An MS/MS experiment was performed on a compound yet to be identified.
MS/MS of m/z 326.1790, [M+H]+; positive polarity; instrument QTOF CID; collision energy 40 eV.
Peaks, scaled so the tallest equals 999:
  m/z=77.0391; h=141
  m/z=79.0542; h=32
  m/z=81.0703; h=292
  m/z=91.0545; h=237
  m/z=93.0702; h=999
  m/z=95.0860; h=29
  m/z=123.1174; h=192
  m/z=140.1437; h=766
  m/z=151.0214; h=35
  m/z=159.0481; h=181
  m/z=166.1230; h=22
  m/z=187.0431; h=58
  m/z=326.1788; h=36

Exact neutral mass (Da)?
325.1712
Best-matching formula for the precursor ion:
C17H28NO3S+
Proposed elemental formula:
C17H27NO3S
Groups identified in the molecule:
amide; pyrrolidine
Identify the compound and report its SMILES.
O=C(C1CC12CCS(=O)(=O)CC2)N1CCCC1C1CCCC1
